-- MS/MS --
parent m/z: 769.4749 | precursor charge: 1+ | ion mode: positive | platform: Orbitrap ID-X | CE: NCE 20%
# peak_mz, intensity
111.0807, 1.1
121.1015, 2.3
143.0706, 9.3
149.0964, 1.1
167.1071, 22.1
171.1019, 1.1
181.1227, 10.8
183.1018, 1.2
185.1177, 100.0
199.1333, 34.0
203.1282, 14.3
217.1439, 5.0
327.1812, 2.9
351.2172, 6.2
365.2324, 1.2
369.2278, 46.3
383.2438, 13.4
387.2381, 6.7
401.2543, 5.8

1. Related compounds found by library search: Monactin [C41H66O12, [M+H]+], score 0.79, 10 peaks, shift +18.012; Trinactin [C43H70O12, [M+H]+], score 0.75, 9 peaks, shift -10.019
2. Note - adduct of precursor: [M+H]+
3. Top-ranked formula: C41H68O13
4. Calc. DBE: 8
5. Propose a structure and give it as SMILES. O1C(CC(C)OC(=O)C(C)C2CCC(CC(C)OC(=O)C(C)C3CCC(CC(C)OC(=O)C(C)C4CCC(CC(O)CC)O4)O3)O2)CCC1C(C)C(=O)O
